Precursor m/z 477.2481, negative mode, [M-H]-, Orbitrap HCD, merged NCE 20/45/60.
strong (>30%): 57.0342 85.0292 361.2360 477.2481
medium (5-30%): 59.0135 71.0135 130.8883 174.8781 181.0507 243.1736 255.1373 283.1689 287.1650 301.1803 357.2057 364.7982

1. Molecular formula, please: C26H38O8
2. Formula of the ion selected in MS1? C26H37O8-
3. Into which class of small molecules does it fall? Steroid acids
4. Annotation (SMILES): C=C1CC2C(C)(CCC(=O)O)C(C(C)(C)O)CCC2(C)C2C(=O)OC(C)(C(=O)OC)C(=O)C12C
